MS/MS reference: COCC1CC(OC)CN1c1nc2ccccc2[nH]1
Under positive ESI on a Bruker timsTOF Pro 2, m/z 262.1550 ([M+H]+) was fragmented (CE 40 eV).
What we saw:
MAJOR	133.064; 146.072; 158.072; 172.088; 174.067; 198.103; 230.130
MODERATE	119.061; 157.068; 170.072; 183.080
Ion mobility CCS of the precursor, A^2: 159.2
